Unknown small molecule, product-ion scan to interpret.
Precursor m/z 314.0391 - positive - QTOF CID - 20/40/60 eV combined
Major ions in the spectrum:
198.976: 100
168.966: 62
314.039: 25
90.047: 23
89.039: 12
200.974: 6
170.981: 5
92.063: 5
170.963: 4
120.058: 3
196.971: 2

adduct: [M+H]+
neutral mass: 313.0314
formula: C13H16BrNO3
groups: carboxylic acid; methoxy; tertiary amine; benzene ring; pyrrolidine; aryl bromide
name: 1-[(5-bromo-2-methoxyphenyl)methyl]pyrrolidine-2-carboxylic acid
smiles: COc1ccc(Br)cc1CN1CCCC1C(=O)O
